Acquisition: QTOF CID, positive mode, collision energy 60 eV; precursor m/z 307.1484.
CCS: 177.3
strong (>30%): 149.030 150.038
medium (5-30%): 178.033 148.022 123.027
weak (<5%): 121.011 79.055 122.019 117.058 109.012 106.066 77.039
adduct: [M+H]+
formula: C16H22N2O2S
smiles: Cn1c(=O)sc2cc(CN3CCC(C)(CO)CC3)ccc21
